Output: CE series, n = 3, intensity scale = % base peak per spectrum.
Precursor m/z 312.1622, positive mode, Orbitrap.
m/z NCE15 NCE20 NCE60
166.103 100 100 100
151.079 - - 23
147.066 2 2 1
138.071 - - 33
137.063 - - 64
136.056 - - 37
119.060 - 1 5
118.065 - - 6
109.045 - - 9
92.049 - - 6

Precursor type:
[M+H]+
What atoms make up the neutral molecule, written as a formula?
C17H18FN5
Any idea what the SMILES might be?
CCc1cc(NC(C)c2nnnn2-c2ccccc2)ccc1F
